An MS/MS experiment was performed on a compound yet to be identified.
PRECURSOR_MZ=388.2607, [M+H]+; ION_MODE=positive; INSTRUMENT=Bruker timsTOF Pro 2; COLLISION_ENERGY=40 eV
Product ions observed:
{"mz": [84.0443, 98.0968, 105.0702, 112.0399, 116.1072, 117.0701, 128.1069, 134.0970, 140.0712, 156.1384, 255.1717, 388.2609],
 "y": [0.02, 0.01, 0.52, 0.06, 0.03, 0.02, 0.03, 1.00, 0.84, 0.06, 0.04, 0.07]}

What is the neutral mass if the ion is [M+H]+? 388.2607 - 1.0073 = 387.2534 Da.
Of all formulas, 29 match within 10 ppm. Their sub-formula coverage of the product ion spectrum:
C19H34FN3O4 +0.2 ppm, 99%
C20H38NO4P -1.1 ppm, 99%
C22H33N3O3 +3.2 ppm, 100%
C19H37N3O3S -5.5 ppm, 99%
Fragment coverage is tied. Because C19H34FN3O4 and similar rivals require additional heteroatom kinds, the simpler C22H33N3O3 is chosen (+3.2 ppm; RDBE 8).
Product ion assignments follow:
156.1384 C9H18NO+, loss of C13H16N2O2
140.0712 C7H10NO2+, loss of C15H24N2O
134.0970 C9H12N+, loss of C13H22N2O3
112.0399 C5H6NO2+, loss of C17H28N2O
105.0702 C8H9+, loss of C14H25N3O3
Bond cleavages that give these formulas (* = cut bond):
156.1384 *CCCN1CC(C)OC(C)C1
140.0712 *CCN1CC(C(*)=O)CC1=O
134.0970 *CN(*)CCc1ccccc1
112.0399 *C(=O)C1CC(=O)N(*)C1
Answer: N-[3-(2,6-dimethylmorpholin-4-yl)propyl]-5-oxo-1-(2-phenylethyl)pyrrolidine-3-carboxamide; C22H33N3O3; c1cccc(CCN2CC(C(=O)NCCCN3CC(C)OC(C)C3)CC2=O)c1
